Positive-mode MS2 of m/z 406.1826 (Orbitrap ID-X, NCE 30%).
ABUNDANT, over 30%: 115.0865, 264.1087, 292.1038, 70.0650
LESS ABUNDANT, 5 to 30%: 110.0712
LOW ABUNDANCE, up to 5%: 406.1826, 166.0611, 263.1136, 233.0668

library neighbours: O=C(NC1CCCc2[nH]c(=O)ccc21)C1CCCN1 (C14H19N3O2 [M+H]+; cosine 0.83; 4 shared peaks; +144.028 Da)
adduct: [M+H]+
candidate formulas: C20H28ClN5S (-0.2 ppm), C18H30ClFN3O2P (+1.2 ppm), C17H23N7O5 (-1.8 ppm), C17H26ClF2N5O2 (+2.5 ppm), C18H27N7S2 (-4.0 ppm); 55 CHNOPSFCl formulas within 5 ppm
formula: C17H23N7O5
fragments: 292.1038 C12H14N5O4+; 264.1087 C11H14N5O3+; 115.0865 C5H11N2O+; 110.0712 C5H8N3+; 70.0650 C4H8N+
rdbe: 10
class: Amino acids, peptides, and analogues
smiles: CN1C(=O)CC(C(=O)NC(Cc2cnc[nH]2)C(=O)N2CCCC2C(N)=O)NC1=O
name: Taltirelin
